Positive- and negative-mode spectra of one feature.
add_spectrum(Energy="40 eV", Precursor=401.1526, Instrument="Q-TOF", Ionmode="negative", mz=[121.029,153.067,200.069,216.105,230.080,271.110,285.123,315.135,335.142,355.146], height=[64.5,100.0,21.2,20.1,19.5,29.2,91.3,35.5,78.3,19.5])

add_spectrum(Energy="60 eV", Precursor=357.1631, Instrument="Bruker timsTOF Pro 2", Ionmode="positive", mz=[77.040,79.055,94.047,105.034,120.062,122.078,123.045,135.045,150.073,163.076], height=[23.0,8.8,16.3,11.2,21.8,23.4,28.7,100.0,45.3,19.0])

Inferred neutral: 356.1544 from 401.1526 as [M+HCOO]-, 356.1558 from 357.1631 as [M+H]+
FORMULA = C17H22F2N2O4
FRAGMENTS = from the [M+H]+ precursor, 150.073 C6H10F2NO+; 122.078 C5H10F2N+; 120.062 C5H8F2N+; 94.047 C3H6F2N+
SMILES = O=C(NCc1ccc2c(c1)OCCCO2)C1COCCN1CC(F)F
NAME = 4-(2,2-difluoroethyl)-N-[(3,4-dihydro-2H-1,5-benzodioxepin-7-yl)methyl]morpholine-3-carboxamide
